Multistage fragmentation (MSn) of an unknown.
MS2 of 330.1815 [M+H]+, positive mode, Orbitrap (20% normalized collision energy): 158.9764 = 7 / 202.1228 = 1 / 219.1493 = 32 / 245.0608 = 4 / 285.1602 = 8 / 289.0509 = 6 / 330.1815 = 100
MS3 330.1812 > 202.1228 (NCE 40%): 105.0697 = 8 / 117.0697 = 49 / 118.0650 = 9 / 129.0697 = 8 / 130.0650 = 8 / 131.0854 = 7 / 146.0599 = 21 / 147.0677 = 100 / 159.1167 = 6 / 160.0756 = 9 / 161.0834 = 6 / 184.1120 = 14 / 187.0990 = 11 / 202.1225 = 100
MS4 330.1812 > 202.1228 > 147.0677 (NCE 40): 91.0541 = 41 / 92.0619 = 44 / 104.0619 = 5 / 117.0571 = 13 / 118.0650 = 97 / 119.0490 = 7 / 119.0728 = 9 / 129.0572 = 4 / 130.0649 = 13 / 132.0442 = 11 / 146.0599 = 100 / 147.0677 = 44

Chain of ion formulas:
C18H24N3O3+ -(C5H8N2O2)-> C13H16NO+ -(C4H7)-> C9H9NO+
Formula	C18H23N3O3
Smiles	NCCCCCc1cccc2c1CN(C1CCC(=O)NC1=O)C2=O
Name	Lenalidomide-C5-NH2
